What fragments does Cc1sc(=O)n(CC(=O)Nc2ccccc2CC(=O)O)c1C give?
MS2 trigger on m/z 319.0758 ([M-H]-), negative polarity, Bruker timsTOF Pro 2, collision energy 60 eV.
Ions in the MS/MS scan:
m/z | Height
:--- | :---
69.988 | 37
82.030 | 2
85.012 | 64
106.031 | 17
106.037 | 4
106.066 | 17
108.045 | 41
114.038 | 3
116.050 | 3
128.018 | 100
129.058 | 30
130.066 | 29
131.062 | 2
132.046 | 4
140.018 | 20
148.051 | 2
Ion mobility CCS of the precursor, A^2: 243.8
